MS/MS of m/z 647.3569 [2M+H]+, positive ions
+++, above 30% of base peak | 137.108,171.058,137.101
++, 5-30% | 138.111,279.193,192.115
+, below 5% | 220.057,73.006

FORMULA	C18H21N5O
PRECURSOR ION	C36H43N10O2+
FRAGMENTS	137.108 C8H13N2+
SMILES	c1ccc(-c2n[nH]cc2C(=O)NC(CC)c2cnn(CC)c2)cc1
NAME	N-[1-(1-ethyl-1H-pyrazol-4-yl)propyl]-3-phenyl-1H-pyrazole-4-carboxamide
INSTRUMENT	Bruker timsTOF Pro 2
COLLISION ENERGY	60 eV
CCS	248.4
